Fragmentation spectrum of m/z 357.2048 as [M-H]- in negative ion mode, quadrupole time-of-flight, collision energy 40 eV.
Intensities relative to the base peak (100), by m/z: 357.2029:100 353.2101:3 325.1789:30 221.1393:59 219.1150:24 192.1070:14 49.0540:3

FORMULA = C18H26N6O2
SMILES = COCc1n[nH]c(C2CN(C(=O)c3c(C)nn(C)c3C)CC2C2CC2)n1
